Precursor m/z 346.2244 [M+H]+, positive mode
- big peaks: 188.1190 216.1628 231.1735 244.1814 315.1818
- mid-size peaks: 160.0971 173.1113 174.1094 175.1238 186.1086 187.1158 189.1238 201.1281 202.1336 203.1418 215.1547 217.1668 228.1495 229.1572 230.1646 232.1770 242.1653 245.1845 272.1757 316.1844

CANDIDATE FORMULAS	C13H30F3N5S (-0.8 ppm), C10H29ClFN9O (+1.0 ppm), C18H27N5O2 (+1.9 ppm), C13H27F4N5O (+5.6 ppm), C23H27N3 (-9.8 ppm); 19 CHNOPSFCl formulas within 10 ppm
FORMULA	C18H27N5O2
PRECURSOR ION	C18H28N5O2+
FRAGMENTS	315.1818 C17H23N4O2+, 244.1814 C15H22N3+, 242.1653 C15H20N3+, 216.1628 C14H20N2+, 215.1547 C14H19N2+, 202.1336 C12H16N3+, 188.1190 C11H14N3+, 175.1238 C11H15N2+
SMILES	CNC(=O)NC(=O)CNc1c(N2CCCC2)cccc1N1CCCC1
INSTRUMENT	Bruker timsTOF Pro 2
COLLISION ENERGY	40 eV
CCS	184.4
